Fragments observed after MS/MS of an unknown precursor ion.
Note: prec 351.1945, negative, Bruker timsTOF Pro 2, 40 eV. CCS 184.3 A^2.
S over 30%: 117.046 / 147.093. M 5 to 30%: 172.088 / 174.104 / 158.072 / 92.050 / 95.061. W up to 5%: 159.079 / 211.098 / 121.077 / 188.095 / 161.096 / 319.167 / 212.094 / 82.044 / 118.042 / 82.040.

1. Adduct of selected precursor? [M-H]-
2. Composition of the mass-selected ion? C19H23N6O-
3. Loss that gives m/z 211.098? C7H12N2O
4. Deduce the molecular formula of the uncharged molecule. C19H24N6O
5. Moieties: methoxy; tertiary amine; benzene ring; pyrrolidine; imidazole
6. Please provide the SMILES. COC1CC(c2nc(C)c(C)[nH]2)N(Cc2ncnn2-c2ccccc2)C1
